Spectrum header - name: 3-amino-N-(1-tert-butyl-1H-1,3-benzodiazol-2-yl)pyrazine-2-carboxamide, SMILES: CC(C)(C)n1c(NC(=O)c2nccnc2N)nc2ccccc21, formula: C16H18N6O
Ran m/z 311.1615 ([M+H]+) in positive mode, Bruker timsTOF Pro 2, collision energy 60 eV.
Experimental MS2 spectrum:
67.0297|0.07
92.0504|0.09
94.0409|0.24
96.0568|0.02
107.0615|0.02
132.0563|0.02
134.0723|1.00
160.0516|0.07
Collision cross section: 170.6
